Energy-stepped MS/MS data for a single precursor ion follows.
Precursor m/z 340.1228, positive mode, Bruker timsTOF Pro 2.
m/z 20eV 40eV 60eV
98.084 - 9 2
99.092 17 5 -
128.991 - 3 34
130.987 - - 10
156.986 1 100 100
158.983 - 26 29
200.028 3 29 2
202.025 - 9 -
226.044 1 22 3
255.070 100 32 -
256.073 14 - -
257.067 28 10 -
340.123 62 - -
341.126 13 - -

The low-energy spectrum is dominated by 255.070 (C12H13ClFN2O+), the high-energy spectrum by 156.986 (C7H3ClFO+).
Adduct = [M+H]+
Fragments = 255.070 C12H13ClFN2O+; 226.044 C11H10ClFNO+; 200.028 C9H8ClFNO+; 156.986 C7H3ClFO+; 128.991 C6H3ClF+; 99.092 C5H11N2+
Formula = C16H19ClFN3O2
Smiles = O=C(CN1CCN(C(=O)c2cc(Cl)ccc2F)CC1)NC1CC1
